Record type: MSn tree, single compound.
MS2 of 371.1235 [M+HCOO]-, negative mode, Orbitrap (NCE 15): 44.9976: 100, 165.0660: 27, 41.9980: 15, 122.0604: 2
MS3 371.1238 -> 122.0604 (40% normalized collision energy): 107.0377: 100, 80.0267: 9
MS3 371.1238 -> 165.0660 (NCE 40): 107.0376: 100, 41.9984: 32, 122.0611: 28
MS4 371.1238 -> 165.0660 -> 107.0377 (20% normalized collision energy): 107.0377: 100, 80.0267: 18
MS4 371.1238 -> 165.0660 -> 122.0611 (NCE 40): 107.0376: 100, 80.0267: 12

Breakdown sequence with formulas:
C19H19N2O6- -(C12H11NO5)-> C7H8NO-
C19H19N2O6- -(C11H10O4)-> C8H9N2O2- -(C2H4NO)-> C6H5NO-
C19H19N2O6- -(C11H10O4)-> C8H9N2O2- -(CHNO)-> C7H8NO-
Formula: C18H18N2O4
Name: 1-(2,2-di(furan-2-yl)ethyl)-3-(3-methoxyphenyl)urea
Smiles: COc1cccc(NC(=O)NCC(c2ccco2)c2ccco2)c1
